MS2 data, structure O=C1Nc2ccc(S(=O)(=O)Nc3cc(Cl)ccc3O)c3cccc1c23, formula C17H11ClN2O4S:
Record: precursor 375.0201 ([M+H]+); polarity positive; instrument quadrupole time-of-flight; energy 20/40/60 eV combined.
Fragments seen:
major: 169.053
moderate: 141.057 [C10H7N+]	142.009	143.013	234.022 [C11H8NO3S+]	375.016 [C17H12ClN2O4S+]
minor: 114.011 [C5H5ClN+]	114.047	140.051 [C10H6N+]	142.005 [C6H5ClNO+]	168.044 [C11H6NO+]	170.051
